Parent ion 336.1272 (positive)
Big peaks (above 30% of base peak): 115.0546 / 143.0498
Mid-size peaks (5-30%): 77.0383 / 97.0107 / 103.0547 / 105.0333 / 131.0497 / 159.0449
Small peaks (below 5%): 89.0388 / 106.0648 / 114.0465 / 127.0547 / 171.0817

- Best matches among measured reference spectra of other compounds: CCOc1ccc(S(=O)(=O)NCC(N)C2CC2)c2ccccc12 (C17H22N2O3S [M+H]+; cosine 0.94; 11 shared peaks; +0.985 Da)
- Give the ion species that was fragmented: [M+H]+
- Candidate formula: C17H21NO4S
- Note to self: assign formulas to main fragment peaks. 143.0498 C10H7O+, 115.0546 C9H7+, 77.0383 C6H5+
- How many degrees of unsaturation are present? 8
- Which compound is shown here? 4-ethoxy-N-[(oxolan-2-yl)methyl]naphthalene-1-sulfonamide
- Structure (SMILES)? CCOc1ccc(S(=O)(=O)NCC2CCCO2)c2ccccc12
- Instrument: Bruker timsTOF Pro 2
- Energy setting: 60 eV
- Collision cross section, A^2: 176.7
